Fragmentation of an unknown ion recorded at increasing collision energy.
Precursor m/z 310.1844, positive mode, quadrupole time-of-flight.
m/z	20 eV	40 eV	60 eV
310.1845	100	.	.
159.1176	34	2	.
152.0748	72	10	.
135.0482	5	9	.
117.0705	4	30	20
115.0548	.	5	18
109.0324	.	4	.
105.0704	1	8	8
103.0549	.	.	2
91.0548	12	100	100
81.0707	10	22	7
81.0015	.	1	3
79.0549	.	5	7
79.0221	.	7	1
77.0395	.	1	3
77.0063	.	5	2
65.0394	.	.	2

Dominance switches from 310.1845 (C17H28NO2S+) to 91.0548 (C7H7+) across the collision energy range.
ADDUCT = [M+H]+
FRAGMENTS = 159.1176 C12H15+; 152.0748 C5H14NO2S+; 117.0705 C9H9+; 115.0548 C9H7+; 91.0548 C7H7+; 81.0707 C6H9+
FORMULA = C17H27NO2S
SMILES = CCS(=O)(=O)CC(C)NC1CCC(C)(c2ccccc2)C1
